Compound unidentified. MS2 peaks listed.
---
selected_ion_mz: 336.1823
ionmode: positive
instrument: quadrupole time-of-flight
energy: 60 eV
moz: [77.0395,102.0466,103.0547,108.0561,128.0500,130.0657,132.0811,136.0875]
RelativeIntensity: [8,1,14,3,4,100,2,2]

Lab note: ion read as [M+H]+, so M = 336.1823 - 1.0073 = 335.1750 Da.
Candidates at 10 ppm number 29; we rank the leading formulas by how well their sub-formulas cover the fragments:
C19H21N5O +1.2 ppm, 100%
C16H22FN5O2 -2.2 ppm, 100%
C17H26N3O2P -3.7 ppm, 100%
C18H26ClN3O -4.2 ppm, 100%
C18H25NO5 +5.2 ppm, 100%
C19H21N5O and C18H25NO5 tie on the fragments. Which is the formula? C19H21N5O (+1.2 ppm, RDBE 12).
Product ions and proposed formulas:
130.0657 C9H8N+, loss of C10H14N4O
128.0500 C9H6N+, loss of C10H16N4O
77.0395 C6H5+, loss of C13H17N5O; phenyl
Rough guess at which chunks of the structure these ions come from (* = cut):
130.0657 *Cn1ccc2ccccc21
128.0500 *Cn1ccc2ccccc21
Confirmed: O=C(Cn1ccc2ccccc21)N1CCCN(c2cccnn2)CC1 (C19H21N5O).
